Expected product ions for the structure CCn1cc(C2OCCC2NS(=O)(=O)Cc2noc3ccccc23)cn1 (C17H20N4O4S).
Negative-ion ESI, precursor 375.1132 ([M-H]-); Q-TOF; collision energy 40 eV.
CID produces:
93.034  9
106.042  12
118.030  100
134.062  19
163.087  2
